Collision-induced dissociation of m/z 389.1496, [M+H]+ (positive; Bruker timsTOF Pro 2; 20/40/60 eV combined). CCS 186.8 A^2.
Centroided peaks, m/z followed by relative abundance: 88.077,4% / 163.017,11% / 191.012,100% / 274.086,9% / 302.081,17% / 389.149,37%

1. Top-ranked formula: C18H20F4N2O3
2. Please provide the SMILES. O=C(c1cc(C(F)(F)F)ccc1F)N1CCCC(C(=O)N2CCOCC2)C1
3. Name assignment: 4-{1-[2-fluoro-5-(trifluoromethyl)benzoyl]piperidine-3-carbonyl}morpholine
